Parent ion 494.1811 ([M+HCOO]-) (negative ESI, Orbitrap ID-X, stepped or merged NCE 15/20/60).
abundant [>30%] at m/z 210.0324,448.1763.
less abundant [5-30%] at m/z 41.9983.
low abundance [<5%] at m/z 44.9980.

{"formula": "C21H28ClN5O4", "fragments": "448.1763 C21H27ClN5O4-, 210.0324 C10H9ClNO2-, 41.9983 CNO-", "diagnostic_ions": "41.9983 = cyanate", "groups": "amide, alcohol, urea, benzene ring, morpholine, pyrazole, aryl chloride", "smiles": "CC1CN(C(=O)Cn2cc(NC(=O)NCC(C)(O)c3cccc(Cl)c3)cn2)CC(C)O1"}
